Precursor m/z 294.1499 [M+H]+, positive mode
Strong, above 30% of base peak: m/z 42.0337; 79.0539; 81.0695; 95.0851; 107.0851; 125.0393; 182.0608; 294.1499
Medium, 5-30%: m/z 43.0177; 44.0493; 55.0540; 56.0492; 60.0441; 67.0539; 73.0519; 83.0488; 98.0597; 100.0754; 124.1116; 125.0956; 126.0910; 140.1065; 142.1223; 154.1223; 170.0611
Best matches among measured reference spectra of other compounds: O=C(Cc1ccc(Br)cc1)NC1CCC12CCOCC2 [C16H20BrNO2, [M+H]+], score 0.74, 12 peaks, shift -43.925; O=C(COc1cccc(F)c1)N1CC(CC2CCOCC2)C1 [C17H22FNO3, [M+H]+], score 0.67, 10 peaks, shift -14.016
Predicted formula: C16H20FNO3
What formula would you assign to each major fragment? 182.0608 C9H9FNO2+; 125.0393 C7H6FO+; 107.0851 C8H11+; 95.0851 C7H11+; 81.0695 C6H9+; 79.0539 C6H7+; 55.0540 C4H7+; 42.0337 C2H4N+
Which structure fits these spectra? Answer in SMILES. O=C(COc1cccc(F)c1)N1CC(C2CCOCC2)C1
Instrument: Orbitrap ID-X
Collision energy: NCE 30
